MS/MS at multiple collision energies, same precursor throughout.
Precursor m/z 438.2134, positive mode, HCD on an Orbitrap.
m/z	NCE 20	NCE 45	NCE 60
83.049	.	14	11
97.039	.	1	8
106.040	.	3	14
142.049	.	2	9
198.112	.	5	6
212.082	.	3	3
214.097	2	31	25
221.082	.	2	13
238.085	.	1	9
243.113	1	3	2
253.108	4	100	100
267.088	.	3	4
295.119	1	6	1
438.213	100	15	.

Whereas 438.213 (C23H28N5O4+) is the most intense fragment under gentle conditions, 253.108 (C14H13N4O+) prevails under harsh ones.
Question: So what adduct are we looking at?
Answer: [M+H]+
Question: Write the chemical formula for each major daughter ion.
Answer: 253.108 C14H13N4O+; 221.082 C13H9N4+; 83.049 C5H7O+
Question: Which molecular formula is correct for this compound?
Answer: C23H27N5O4
Question: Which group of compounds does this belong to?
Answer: Organoheterocyclic compounds / Azoles
Question: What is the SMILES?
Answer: COc1ccc(-c2nc3cnccn3c2NCCC(=O)N2CCC3(CC2)OCCO3)cc1
Question: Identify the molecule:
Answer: 1-{1,4-DIOXA-8-AZASPIRO[4.5]DECAN-8-YL}-3-{[2-(4-METHOXYPHENYL)IMIDAZO[1,2-A]PYRAZIN-3-YL]AMINO}PROPAN-1-ONE
